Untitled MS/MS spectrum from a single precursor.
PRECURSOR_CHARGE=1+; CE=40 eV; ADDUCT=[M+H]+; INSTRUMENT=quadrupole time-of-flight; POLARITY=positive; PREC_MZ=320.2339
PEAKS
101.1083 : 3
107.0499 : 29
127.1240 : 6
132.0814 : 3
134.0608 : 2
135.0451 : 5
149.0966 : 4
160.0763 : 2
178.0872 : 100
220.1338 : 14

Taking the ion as [M+H]+, the neutral mass is 320.2339 - 1.0073 = 319.2266 Da.
10 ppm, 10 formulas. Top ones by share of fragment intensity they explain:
C11H29N9S -0.1 ppm, 68%
C18H29N3O2 +2.0 ppm, 100%
C13H30ClN7 +4.7 ppm, 95%
C11H26FN9O +6.9 ppm, 14%
The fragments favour C18H29N3O2 (+2.0 ppm; RDBE 6).
Interpreting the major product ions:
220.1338 C13H18NO2+, loss of C5H12N2
178.0872 C10H12NO2+, loss of C8H18N2
135.0451 C8H7O2+, loss of C10H23N3
127.1240 C7H15N2+, loss of C11H15NO2
107.0499 C7H7O+, loss of C11H23N3O
Portions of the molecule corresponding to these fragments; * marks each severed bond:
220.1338 *CCNC(=O)Cc1ccccc1OC(C)C
135.0451 *Oc1ccccc1CC(*)=O
127.1240 *CCN1CCN(C)CC1
107.0499 *Cc1ccccc1O*
Formula C18H29N3O2 - structure C1CN(C)CCN1CCNC(=O)Cc1ccccc1OC(C)C.
